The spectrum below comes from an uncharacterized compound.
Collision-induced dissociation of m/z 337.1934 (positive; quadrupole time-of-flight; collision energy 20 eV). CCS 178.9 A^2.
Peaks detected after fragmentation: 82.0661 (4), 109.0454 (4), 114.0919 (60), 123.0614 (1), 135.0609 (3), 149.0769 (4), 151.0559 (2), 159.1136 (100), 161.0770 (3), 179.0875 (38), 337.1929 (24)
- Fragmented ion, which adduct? [M+H]+
- Which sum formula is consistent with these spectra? C18H25FN2O3
- What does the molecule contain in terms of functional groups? amide, methoxy, tertiary amine, benzene ring, pyrrolidine, aryl fluoride
- Translate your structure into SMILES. c1cc(F)ccc1C1(NC(=O)C2CC(OC)CN2C)CCOCC1
